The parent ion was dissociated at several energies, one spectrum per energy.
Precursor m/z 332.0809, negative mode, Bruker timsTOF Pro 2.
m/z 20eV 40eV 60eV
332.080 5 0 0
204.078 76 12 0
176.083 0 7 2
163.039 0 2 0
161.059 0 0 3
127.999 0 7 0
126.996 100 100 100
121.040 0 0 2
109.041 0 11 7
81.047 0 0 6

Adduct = [M-H]-
Formula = C16H16ClN3O3
Smiles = O=C(c1cc(C)nc(O)n1)N1CCC(Oc2cccc(Cl)c2)C1
